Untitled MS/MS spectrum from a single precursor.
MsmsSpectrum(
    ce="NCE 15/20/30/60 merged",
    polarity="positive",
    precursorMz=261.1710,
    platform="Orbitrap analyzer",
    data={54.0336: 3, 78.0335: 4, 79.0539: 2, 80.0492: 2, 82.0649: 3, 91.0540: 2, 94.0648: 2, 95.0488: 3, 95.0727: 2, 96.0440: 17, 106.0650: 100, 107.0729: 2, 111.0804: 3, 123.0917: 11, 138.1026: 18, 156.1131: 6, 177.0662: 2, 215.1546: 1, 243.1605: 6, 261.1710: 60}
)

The [M+H]+ assignment implies a neutral mass of 261.1710 - 1.0073 = 260.1637 Da.
How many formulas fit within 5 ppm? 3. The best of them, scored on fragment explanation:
C14H20N4O 0.0 ppm, 99%
C14H28S2 +1.8 ppm, 0%
C11H21FN4O2 -4.3 ppm, 40%
Of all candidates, C14H20N4O explains the product ions best (0.0 ppm, RDBE 7).
Assign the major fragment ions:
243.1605 C14H19N4+, loss of water (H2O)
156.1131 C7H14N3O+, loss of C7H7N
138.1026 C7H12N3+, loss of C7H9NO
123.0917 C7H11N2+, loss of C7H10N2O
106.0650 C7H8N+, loss of C7H13N3O
78.0335 C5H4N+, loss of C9H17N3O
Structural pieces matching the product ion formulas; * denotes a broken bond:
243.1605 *C(Cc1cn(C(C)c2ccccn2)nn1)C(C)C
156.1131 *n1cc(CC(O)C(C)C)nn1
138.1026 *C(Cc1cn(*)nn1)C(C)C
106.0650 *C(C)c1ccccn1
Our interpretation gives 3-methyl-1-{1-[(1S)-1-(pyridin-2-yl)ethyl]-1H-1,2,3-triazol-4-yl}butan-2-ol (C14H20N4O): CC(C)C(O)Cc1cn(C(C)c2ccccn2)nn1
